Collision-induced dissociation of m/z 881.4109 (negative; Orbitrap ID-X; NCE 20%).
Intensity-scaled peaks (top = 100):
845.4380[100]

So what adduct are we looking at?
[M+Cl]-
Monoisotopic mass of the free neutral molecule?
846.4415
Neutral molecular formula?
C46H62N4O11
MS2 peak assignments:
845.4380 C46H61N4O11-
What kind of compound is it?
Macrolactams
Key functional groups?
ester, lactam, ketone, phenol, alcohol, methoxy, tertiary amine
Structure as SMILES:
COC1C=COC2(C)Oc3c(C)c(O)c4c(c3C2=O)C2=NC3(CCN(CC(C)C)CC3)NC2=C(NC(=O)C(C)=CC=CC(C)C(O)C(C)C(O)C(C)C(OC(C)=O)C1C)C4=O
Identity:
Rifabutin
